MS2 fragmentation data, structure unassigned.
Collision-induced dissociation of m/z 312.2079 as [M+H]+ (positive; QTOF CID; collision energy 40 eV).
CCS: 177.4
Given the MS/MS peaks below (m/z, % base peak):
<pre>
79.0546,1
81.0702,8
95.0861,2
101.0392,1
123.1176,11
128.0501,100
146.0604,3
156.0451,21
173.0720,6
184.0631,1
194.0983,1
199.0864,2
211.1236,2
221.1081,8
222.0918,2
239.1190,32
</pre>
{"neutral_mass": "311.1998", "precursor_ion": "C19H26N3O+", "fragments": "239.1190 C15H15N2O+; 156.0451 C10H6NO+; 128.0501 C9H6N+; 123.1176 C9H15+; 81.0702 C6H9+", "formula": "C19H25N3O", "rdbe": "9", "groups": "amide; secondary amine; benzene ring; pyridine; piperidine", "smiles": "CC1(C)CC(NC(=O)c2nccc3ccccc23)CC(C)(C)N1"}
